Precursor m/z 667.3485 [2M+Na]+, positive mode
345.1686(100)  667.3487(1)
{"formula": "C19H22N4O", "fragments": "345.1686 C19H22N4NaO+", "instrument": "Bruker timsTOF Pro 2", "collision_energy": "20 eV", "ccs": "243.8"}
